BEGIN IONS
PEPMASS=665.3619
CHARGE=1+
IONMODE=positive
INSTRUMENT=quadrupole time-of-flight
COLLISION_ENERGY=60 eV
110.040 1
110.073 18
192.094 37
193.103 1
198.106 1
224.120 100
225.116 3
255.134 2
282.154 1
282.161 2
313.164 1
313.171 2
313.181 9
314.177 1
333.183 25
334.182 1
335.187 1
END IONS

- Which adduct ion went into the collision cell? [2M+H]+
- So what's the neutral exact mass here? 332.1761
- So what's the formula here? C16H21FN6O
- Peak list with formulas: 333.183 C16H22FN6O+; 224.120 C11H15FN3O+
- Degree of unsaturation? 9
- Suggested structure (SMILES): CCc1ncnc(N2CC(OC)CC2c2nnc3n2CCC3)c1F
